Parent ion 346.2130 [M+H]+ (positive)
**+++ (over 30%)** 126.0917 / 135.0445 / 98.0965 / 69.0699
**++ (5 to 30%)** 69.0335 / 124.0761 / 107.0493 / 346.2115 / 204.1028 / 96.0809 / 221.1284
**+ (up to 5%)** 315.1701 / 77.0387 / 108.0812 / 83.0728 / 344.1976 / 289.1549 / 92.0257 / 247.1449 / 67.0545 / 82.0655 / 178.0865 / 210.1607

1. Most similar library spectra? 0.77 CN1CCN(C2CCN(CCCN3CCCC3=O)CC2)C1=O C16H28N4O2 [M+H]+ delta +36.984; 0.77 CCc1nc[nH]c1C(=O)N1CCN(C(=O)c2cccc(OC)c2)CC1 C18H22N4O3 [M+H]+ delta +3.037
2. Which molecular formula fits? C19H27N3O3
3. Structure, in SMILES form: COc1cccc(C(=O)N2CCN(C(=O)C3CCN(C)C3C)CC2)c1
4. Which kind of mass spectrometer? Bruker timsTOF Pro 2
5. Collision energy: 40 eV
6. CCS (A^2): 183.4
